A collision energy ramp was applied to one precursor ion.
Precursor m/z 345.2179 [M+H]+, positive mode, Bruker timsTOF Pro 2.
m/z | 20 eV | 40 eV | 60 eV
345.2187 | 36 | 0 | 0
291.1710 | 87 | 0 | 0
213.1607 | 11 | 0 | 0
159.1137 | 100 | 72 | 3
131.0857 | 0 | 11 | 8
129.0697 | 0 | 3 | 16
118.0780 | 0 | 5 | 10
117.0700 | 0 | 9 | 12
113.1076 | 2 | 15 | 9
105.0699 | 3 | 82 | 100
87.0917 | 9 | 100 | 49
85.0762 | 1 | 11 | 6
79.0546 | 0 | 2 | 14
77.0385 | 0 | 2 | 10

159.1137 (C7H15N2O2+) rules the low-energy spectrum, and 105.0699 (C8H9+) rules the high-energy one.
Formula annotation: C20H28N2O3. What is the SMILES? Cc1ccccc1CC(=O)N1CCN(C(=O)C(C)OCC2CC2)CC1. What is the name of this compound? 2-(cyclopropylmethoxy)-1-{4-[2-(2-methylphenyl)acetyl]piperazin-1-yl}propan-1-one.
